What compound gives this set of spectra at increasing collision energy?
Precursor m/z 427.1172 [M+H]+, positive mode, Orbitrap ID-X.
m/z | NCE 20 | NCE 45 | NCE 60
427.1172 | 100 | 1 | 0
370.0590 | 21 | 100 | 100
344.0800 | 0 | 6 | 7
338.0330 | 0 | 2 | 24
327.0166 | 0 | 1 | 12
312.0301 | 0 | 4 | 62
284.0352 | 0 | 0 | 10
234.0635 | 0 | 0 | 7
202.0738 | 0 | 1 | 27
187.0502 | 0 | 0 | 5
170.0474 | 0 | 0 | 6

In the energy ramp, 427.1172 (C21H20ClN4O4+) starts as the base peak and 370.0590 (C18H13ClN3O4+) ends as it.
Q: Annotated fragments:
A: 370.0590 C18H13ClN3O4+; 338.0330 C17H9ClN3O3+
Q: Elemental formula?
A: C21H19ClN4O4
Q: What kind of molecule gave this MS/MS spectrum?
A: Organoheterocyclic compounds > Quinolines and derivatives > Quinoline carboxamides
Q: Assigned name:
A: Lenvatinib
Q: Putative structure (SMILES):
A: COc1cc2nccc(Oc3ccc(NC(=O)NC4CC4)c(Cl)c3)c2cc1C(N)=O
